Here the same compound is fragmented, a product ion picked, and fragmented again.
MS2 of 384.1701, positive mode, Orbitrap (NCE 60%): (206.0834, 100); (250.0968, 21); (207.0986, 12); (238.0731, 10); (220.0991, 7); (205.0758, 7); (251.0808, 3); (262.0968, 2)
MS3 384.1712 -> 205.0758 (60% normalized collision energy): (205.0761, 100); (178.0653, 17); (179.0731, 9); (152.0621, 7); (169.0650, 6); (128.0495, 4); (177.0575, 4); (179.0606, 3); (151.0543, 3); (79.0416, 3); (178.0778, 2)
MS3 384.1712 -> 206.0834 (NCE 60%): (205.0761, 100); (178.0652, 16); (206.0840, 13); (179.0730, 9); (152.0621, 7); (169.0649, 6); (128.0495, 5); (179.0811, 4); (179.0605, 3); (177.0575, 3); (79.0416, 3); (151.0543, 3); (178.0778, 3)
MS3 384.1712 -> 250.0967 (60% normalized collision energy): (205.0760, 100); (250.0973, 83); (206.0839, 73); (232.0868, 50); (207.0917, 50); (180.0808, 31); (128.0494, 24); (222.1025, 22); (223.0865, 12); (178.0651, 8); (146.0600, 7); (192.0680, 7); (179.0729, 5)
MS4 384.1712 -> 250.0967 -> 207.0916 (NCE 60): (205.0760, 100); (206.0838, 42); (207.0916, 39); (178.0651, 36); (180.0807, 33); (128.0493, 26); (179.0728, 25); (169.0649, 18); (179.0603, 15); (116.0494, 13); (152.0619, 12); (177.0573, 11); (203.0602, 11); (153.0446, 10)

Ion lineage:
C24H22N3O2+ -(C10H13NO2)-> C14H9N2+
C24H22N3O2+ -(C10H12NO2)-> C14H10N2+
C24H22N3O2+ -(C9H10O)-> C15H12N3O+ -(CHNO)-> C14H11N2+
{"adduct": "[M+H]+", "formula": "C24H21N3O2", "smiles": "c1(C(=O)NC(CO)Cc2ccccc2)cc(-c2ccncc2)nc2ccccc12"}
